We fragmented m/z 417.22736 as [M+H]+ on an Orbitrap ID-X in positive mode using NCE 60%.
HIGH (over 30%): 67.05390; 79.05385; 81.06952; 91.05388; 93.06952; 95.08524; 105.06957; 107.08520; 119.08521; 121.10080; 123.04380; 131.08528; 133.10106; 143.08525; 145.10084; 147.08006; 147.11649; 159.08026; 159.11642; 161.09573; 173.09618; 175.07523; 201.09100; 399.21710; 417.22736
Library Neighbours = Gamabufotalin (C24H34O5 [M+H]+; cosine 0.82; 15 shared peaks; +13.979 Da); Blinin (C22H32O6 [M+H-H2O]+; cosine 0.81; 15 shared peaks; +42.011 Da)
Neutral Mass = 416.2199
Formula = C24H32O6
Fragments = 131.08528 C10H11+, 107.08520 C8H11+, 105.06957 C8H9+, 93.06952 C7H9+, 81.06952 C6H9+
Class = Lipids and lipid-like molecules / Steroids and steroid derivatives
Np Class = Terpenoids > Steroids
Smiles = CC12CCC(O)CC1CCC1C2C(=O)C(O)C2(C)C(c3ccc(=O)oc3)CCC12O
Reported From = Bufo gargarizans, Bufo bufo
